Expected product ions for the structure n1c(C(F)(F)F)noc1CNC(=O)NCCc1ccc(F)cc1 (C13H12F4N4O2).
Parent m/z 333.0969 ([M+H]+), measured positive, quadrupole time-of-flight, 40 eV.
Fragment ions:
strong (>30%): 123.0611 103.0542 [C8H7+] 139.0120 [C3H2F3N2O+]
medium (5-30%): 77.0393 168.0391 [C4H5F3N3O+]
weak (<5%): 119.0061
CCS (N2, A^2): 162.8
